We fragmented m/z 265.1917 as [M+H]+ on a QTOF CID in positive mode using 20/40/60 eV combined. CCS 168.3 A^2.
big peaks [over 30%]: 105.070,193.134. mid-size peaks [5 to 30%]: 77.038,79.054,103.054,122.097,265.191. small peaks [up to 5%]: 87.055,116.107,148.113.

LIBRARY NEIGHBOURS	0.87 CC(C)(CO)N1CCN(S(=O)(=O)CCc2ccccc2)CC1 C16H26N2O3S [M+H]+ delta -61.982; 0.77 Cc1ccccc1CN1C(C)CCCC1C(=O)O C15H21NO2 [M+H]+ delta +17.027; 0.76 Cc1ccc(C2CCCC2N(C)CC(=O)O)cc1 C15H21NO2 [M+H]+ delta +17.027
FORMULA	C15H24N2O2
FRAGMENTS	193.134 C11H17N2O+, 122.097 C8H12N+, 105.070 C8H9+
GROUPS	amide; alcohol; tertiary amine; benzene ring
SMILES	Cc1ccccc1CNC(=O)CN(C)C(C)(C)CO
